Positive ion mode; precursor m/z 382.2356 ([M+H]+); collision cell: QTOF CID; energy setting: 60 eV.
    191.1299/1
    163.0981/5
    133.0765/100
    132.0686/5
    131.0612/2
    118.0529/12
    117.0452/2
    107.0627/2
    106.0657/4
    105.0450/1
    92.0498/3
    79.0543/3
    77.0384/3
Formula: C20H27N7O
Fragments: 133.0765 C8H9N2+, 132.0686 C8H8N2+, 118.0529 C7H6N2+
Groups: amide; secondary amine; nitrile; pyrrolidine; pyrimidine
Smiles: C(#N)c1cc(CNC2CCN(c3nc(C(=O)NC)nc(C)c3C)C2)c(C)n1C
